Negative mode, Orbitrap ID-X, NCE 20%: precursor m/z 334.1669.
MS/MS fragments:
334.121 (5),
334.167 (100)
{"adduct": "[M-H]-", "formula": "C19H21N5O"}
